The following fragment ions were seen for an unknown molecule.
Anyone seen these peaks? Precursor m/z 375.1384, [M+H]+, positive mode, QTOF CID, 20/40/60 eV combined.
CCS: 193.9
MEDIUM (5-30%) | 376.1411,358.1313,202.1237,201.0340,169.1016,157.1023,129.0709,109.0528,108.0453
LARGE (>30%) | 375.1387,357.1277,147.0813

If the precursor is [M+H]+, then M = 375.1384 - 1.0073 = 374.1311 Da.
How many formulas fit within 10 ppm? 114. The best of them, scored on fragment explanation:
C14H17F3N6O3 -0.8 ppm, 88%
C12H22N8O2S2 +1.1 ppm, 88%
C19H22N2O4S +2.9 ppm, 88%
C11H18N8O7 +3.4 ppm, 83%
Explained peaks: C19H22N2O4S ties C14H17F3N6O3. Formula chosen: C19H22N2O4S (+2.9 ppm, RDBE 10).
Proposed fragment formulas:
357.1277 C19H21N2O3S+, loss of water (H2O)
147.0813 C10H11O+, loss of C9H12N2O3S
129.0709 C10H9+, loss of C9H14N2O4S
109.0528 C6H7NO+, loss of C13H16NO3S
108.0453 C6H6NO+, loss of C13H17NO3S
Assign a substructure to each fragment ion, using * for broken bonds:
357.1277 *CCc1ccccc1C1(*)CCN(S(=O)(=O)c2cncc(OC)c2)CC1
109.0528 *c1cncc(OC)c1
108.0453 *c1cncc(OC)c1
ID: COc1cncc(S(=O)(=O)N2CCC3(CC2)OCCc2ccccc23)c1  FORMULA: C19H22N2O4S
